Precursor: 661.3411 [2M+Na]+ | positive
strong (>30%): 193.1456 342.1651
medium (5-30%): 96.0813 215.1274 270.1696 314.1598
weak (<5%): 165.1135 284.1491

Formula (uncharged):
C14H21N7O2
Degree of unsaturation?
8
Give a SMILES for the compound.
C1CCN(Cc2ncnn2CC)CC1n1cc(C(=O)OC)nn1
MS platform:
Bruker timsTOF Pro 2
CE:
stepped 20/40/60 eV
Collision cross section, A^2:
238.2
